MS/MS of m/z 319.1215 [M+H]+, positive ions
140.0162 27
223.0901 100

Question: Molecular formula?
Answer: C15H18N4O2S
Question: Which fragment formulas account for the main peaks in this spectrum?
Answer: 223.0901 C11H15N2OS+, 140.0162 C6H6NOS+
Question: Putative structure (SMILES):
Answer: c1(C)nc(C)sc1C(=O)N1CCCC(Oc2cccnn2)C1
Question: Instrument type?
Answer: Orbitrap ID-X
Question: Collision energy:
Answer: 15% (normalized)
